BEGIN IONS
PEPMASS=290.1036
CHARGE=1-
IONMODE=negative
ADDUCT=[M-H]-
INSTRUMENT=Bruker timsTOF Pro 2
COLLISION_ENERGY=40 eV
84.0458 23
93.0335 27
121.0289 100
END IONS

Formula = C15H17NO5
Fragments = 121.0289 C7H5O2-, 93.0335 C6H5O-, 84.0458 C4H6NO-
Groups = carboxylic acid, amide, benzene ring
Smiles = C1COc2ccc(CCNC(=O)C3CC3C(=O)O)cc2O1
